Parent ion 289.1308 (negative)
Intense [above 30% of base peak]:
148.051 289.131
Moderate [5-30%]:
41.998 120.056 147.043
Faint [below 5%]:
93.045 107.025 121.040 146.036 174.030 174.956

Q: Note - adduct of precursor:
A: [M-H]-
Q: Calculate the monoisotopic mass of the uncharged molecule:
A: 290.1379
Q: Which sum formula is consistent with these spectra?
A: C14H18N4O3
Q: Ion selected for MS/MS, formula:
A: C14H17N4O3-
Q: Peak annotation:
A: 148.051 C7H6N3O-; 147.043 C7H5N3O-; 120.056 C6H6N3-
Q: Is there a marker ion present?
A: 41.998 = cyanate
Q: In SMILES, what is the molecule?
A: O=C(CN1CCCC1CO)Nc1ccc2[nH]c(=O)[nH]c2c1
Q: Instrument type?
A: Orbitrap ID-X
Q: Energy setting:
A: stepped or merged NCE 20/45/60
